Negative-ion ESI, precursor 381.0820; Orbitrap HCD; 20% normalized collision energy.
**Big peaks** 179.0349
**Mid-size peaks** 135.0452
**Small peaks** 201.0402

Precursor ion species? [M-H]-
Formula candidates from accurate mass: C12H19ClN4O8 (+0.4 ppm), C11H16F6N4O2S (-1.4 ppm), C17H18O10 (-1.9 ppm), C14H18F3N2O5P (-3.3 ppm), C14H19FO11 (-4.9 ppm); 92 CHNOPSFCl formulas within 5 ppm
Anyone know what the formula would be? C17H18O10
Fragment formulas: 179.0349 C9H7O4-, 135.0452 C8H7O2-
Superclass/class: Phenylpropanoids and polyketides > Cinnamic acids and derivatives > Hydroxycinnamic acids and derivatives
Inferred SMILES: c1(C=CC(=O)OC2C(O)C=C(C(=O)O)OC2C(O)CO)ccc(O)c(O)c1
